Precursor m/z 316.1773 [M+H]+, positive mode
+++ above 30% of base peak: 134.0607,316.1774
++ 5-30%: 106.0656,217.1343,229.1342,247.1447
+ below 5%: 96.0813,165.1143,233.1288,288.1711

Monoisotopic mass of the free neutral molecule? 315.1695. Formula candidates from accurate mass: C16H21N5O2 (+1.6 ppm), C15H25NO6 (+5.8 ppm), C13H27F2NO3S (+6.5 ppm), C9H26N5O5P (+9.1 ppm); 24 CHNOPSFCl formulas within 10 ppm. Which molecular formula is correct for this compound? C16H21N5O2. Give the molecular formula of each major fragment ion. 229.1342 C14H17N2O+, 217.1343 C13H17N2O+, 134.0607 C8H8NO+. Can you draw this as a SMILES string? CCc1cncc(C(=O)N2CCCC(O)(Cn3ccnn3)C2)c1. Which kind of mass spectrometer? Bruker timsTOF Pro 2. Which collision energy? 20 eV. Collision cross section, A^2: 170.4.
